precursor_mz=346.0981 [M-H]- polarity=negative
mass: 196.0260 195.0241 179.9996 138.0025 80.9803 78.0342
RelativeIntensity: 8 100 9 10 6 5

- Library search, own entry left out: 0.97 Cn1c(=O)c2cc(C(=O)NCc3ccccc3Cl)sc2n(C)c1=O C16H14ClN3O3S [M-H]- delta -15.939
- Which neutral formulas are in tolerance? C15H17N5O3S (+0.5 ppm), C12H23F2NO4S2 (+5.0 ppm), C11H19F2NO9 (+7.5 ppm); 80 CHNOPSFCl formulas within 10 ppm
- Formula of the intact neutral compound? C15H17N5O3S
- Give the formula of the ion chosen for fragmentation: C15H16N5O3S-
- Identify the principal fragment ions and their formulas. 195.0241 C8H7N2O2S-; 78.0342 C5H4N-
- Functional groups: amide, thiophene, imidazole, pyrimidine
- Resolved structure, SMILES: Cn1c(=O)c2cc(C(=O)NCCCn3ccnc3)sc2n(C)c1=O
- So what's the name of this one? N-[3-(1H-imidazol-1-yl)propyl]-1,3-dimethyl-2,4-dioxo-1H,2H,3H,4H-thieno[2,3-d]pyrimidine-6-carboxamide
- Instrument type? Bruker timsTOF Pro 2
- Collision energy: 40 eV
- CCS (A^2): 185.9
